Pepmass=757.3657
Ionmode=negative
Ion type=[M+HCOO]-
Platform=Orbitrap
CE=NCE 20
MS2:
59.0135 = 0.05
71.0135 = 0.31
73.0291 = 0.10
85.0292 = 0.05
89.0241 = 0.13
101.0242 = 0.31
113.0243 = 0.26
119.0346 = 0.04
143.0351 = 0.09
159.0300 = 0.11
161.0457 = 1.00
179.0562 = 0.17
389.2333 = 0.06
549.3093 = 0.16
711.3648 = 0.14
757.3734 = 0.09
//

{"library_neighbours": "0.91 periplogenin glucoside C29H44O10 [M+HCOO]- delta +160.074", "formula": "C36H56O14", "diagnostic_ions": "113.0243 = hexuronic-acid or hexose ring fragment", "class": "Steroid lactones", "smiles": "COC1C(O)C(C)OC(OC2C(CO)OC(OC3CC(O)C4(C)C(CCC5C4CCC4(C)C(C6=CC(=O)OC6)CCC54O)C3)C(O)C2O)C1O"}
